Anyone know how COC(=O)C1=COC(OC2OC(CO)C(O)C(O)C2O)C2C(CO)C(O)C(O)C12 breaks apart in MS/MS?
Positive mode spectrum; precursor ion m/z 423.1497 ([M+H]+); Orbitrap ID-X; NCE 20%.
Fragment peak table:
(85.028,5) (C4H5O2+)
(119.049,4) (C8H7O+)
(145.050,3) (C6H9O4+)
(147.044,4) (C9H7O2+)
(165.055,8) (C9H9O3+)
(193.050,52) (C10H9O4+)
(211.061,45) (C10H11O5+)
(225.076,11) (C11H13O5+)
(229.071,82) (C10H13O6+)
(243.087,32) (C11H15O6+)
(247.081,100) (C10H15O7+)
(261.097,53) (C11H17O7+)
